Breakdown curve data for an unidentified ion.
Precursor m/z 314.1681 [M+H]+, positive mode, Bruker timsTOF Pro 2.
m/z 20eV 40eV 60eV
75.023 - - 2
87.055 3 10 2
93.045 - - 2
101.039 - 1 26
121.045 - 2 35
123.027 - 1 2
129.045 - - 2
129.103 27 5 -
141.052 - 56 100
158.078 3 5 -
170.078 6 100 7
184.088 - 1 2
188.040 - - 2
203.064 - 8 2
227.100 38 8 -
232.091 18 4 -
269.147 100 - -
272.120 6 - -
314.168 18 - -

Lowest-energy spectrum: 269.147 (C14H19F2N2O+) on top. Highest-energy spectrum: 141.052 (C8H7F2+) on top.
fragments: 269.147 C14H19F2N2O+; 227.100 C11H13F2N2O+; 170.078 C9H10F2N+; 141.052 C8H7F2+; 129.103 C6H13N2O+; 121.045 C8H6F+; 101.039 C8H5+; 87.055 C3H7N2O+
formula: C15H21F2N3O2
smiles: CC(C)N(CC(N)=O)CC(=O)NCCc1c(F)cccc1F
name: 2-[(carbamoylmethyl)(propan-2-yl)amino]-N-[2-(2,6-difluorophenyl)ethyl]acetamide
